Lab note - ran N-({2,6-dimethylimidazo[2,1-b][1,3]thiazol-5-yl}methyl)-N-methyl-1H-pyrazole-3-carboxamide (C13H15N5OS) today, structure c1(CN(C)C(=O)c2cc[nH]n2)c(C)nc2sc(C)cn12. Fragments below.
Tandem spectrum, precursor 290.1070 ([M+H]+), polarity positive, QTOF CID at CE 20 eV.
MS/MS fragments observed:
95.024 5
138.067 10
153.049 4
165.049 95
196.091 6
290.108 100
CCS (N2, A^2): 165.0
